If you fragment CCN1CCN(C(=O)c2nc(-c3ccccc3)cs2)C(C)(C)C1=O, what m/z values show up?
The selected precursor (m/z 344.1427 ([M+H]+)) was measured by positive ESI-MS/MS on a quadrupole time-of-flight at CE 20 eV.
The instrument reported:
258.106 100 C14H16N3S+
140.108 30 C8H14NO+
344.143 27 C18H22N3O2S+
259.105 21
231.059 10 C12H11N2OS+
326.132 9 C18H20N3OS+
260.103 7
316.147 4 C17H22N3OS+
183.113 3 C9H15N2O2+
162.038 3 C9H8NS+
155.119 3 C8H15N2O+
112.077 3 C6H10NO+
